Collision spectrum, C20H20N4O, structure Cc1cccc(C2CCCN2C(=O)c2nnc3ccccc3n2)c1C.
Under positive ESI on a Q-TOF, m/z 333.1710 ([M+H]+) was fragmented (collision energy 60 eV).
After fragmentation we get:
strong (>30%): 129.0706 [C10H9+] 144.0943 [C11H12+]
medium (5-30%): 91.0551 [C7H7+] 102.0347 105.0707 [C8H9+] 115.0552 [C9H7+] 117.0707 [C9H9+] 119.0864 [C9H11+] 128.0629 [C10H8+] 131.0864 [C10H11+] 143.0861 [C11H11+]
Ion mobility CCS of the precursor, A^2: 255.8
